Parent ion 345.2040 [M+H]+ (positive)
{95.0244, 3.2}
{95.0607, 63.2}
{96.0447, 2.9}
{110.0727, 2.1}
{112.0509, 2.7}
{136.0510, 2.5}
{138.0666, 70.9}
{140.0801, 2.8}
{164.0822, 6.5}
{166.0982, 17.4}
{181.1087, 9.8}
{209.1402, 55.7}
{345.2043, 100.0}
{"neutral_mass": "344.1961", "formula": "C17H24N6O2", "smiles": "CCOc1ccnc(N2CCN(C(=O)CCc3cnn(C)c3)CC2)n1", "instrument": "Bruker timsTOF Pro 2", "collision_energy": "20/40/60 eV combined", "ccs": "177.3"}
